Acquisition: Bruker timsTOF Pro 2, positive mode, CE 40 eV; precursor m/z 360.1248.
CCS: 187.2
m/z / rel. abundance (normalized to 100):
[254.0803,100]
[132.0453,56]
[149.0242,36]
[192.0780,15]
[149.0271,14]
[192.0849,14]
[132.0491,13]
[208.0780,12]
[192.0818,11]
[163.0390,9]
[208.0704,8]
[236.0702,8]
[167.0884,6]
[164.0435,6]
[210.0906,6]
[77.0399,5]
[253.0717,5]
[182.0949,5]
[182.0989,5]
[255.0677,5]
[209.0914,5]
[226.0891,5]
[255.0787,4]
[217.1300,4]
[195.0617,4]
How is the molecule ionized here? [M+H]+
What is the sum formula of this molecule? C19H21NO4S
Annotated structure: CC(C)(C)S(=O)Cc1cccc(NC(=O)c2ccc(C(=O)O)cc2)c1
